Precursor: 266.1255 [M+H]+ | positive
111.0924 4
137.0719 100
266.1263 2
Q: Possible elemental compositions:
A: C11H15N5O3 (+2.8 ppm), C11H23NO2S2 (+4.5 ppm), C11H18ClF2N3 (+9.4 ppm); 12 CHNOPSFCl formulas within 10 ppm
Q: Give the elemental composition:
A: C11H15N5O3
Q: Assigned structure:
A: CCc1c(C(=O)N(C)Cc2noc(O)n2)cnn1C
Q: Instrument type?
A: Bruker timsTOF Pro 2
Q: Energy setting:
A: 20 eV
Q: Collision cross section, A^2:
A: 164.8
